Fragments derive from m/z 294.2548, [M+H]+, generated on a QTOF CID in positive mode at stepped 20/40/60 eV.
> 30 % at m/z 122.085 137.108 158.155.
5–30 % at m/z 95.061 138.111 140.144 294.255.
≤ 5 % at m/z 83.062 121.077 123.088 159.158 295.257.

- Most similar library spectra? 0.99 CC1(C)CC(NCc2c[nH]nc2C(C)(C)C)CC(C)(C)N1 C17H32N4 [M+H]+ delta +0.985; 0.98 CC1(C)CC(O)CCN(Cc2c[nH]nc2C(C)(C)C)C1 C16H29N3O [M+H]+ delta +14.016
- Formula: C17H31N3O
- Propose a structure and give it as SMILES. CC(C)(C)c1n[nH]cc1CN1CCC(C(C)(C)C)C(O)C1
